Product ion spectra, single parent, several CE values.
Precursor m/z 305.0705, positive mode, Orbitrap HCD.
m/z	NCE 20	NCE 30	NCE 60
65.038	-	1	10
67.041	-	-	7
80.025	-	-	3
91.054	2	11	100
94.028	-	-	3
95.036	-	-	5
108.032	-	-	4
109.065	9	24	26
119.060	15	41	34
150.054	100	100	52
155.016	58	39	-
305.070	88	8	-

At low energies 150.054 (C6H6N4O+) dominates the spectrum; 91.054 (C7H7+) does so at high energies.
Ionized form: [M+H]+. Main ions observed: 155.016 C7H7O2S+; 150.054 C6H6N4O+; 91.054 C7H7+. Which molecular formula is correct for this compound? C13H12N4O3S. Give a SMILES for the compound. Cc1ccc(S(=O)(=O)n2nc(-c3ccco3)nc2N)cc1.
